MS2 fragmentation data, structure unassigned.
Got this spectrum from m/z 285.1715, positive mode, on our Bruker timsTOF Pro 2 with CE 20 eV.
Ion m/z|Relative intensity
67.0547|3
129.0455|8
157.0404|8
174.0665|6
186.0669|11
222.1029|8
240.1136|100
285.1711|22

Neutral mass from [M+H]+: 285.1715 - 1.0073 = 284.1642 Da.
Got 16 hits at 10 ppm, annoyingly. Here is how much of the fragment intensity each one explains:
C16H20N4O +1.8 ppm, 95%
C8H24N6O3S +4.1 ppm, 92%
C11H20F4N4 +6.4 ppm, 89%
C9H17FN10 +7.2 ppm, 89%
Result: C16H20N4O (+1.8 ppm, RDBE 9). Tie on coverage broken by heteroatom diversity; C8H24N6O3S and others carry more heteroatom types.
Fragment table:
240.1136 C14H14N3O+, loss of dimethylamine or ethylamine (C2H7N)
222.1029 C14H12N3+, loss of C2H9NO
186.0669 C10H8N3O+, loss of C6H13N
174.0665 C9H8N3O+, loss of C7H13N
157.0404 C9H5N2O+, loss of C7H16N2
129.0455 C8H5N2+, loss of C8H16N2O
67.0547 C5H7+, loss of C11H14N4O
The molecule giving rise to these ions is CN(C)C(CNC(=O)c1cnc2ccccc2n1)C1CC1 (C16H20N4O).
